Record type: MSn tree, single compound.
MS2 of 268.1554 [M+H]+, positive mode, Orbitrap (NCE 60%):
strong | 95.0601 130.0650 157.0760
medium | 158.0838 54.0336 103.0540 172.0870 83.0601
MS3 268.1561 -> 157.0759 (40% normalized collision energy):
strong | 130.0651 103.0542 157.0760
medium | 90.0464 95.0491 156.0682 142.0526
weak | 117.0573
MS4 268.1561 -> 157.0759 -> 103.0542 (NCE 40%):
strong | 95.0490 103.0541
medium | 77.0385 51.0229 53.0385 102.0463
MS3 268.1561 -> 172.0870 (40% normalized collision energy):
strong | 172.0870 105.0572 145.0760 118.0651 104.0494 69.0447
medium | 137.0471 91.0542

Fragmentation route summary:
C15H18N5+ -(C5H9N3)-> C10H9N2+ -(C2H2N2)-> C8H7+
C15H18N5+ -(C5H8N2)-> C10H10N3+
Composition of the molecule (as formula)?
C15H17N5
What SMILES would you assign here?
Cn1ccnc1CNCc1ccc(-n2ccnc2)cc1
